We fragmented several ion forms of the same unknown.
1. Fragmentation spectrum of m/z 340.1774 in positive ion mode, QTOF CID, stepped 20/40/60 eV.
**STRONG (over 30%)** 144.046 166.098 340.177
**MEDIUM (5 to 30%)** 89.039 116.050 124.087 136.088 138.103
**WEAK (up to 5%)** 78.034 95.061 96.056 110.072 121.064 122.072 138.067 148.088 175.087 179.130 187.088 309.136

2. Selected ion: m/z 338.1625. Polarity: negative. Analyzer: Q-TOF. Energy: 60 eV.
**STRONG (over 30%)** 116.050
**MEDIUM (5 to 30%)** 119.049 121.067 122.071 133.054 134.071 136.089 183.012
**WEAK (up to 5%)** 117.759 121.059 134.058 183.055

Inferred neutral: 339.1701 from 340.1774 as [M+H]+, 339.1698 from 338.1625 as [M-H]-
formula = C18H21N5O2
fragments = from the [M+H]+ precursor, 166.098 C8H12N3O+, 144.046 C9H6NO+, 136.088 C7H10N3+, 116.050 C8H6N+, 89.039 C7H5+
smiles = Cc1n[nH]c(C2CCOC2CN(C)C(=O)c2ccc(C)c(C#N)c2)n1
